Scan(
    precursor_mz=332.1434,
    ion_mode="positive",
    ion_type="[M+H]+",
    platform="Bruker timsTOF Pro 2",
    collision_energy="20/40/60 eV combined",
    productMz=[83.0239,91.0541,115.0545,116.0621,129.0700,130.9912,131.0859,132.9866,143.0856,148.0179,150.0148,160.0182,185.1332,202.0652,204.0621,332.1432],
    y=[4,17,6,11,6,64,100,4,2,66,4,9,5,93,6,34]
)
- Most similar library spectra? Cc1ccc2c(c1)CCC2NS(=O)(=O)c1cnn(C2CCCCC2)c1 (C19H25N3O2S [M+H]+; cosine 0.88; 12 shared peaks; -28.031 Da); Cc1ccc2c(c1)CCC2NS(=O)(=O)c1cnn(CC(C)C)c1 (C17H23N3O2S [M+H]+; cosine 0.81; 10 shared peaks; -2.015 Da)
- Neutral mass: 331.1354
- Molecular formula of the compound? C17H21N3O2S
- Assign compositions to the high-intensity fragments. 131.0859 C10H11+; 130.9912 C3H3N2O2S+; 129.0700 C10H9+; 116.0621 C9H8+; 91.0541 C7H7+
- Are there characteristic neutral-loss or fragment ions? 91.0541 = benzyl/tropylium
- Annotation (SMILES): Cc1ccc2c(c1)CCC2NS(=O)(=O)c1cnn(C2CCC2)c1
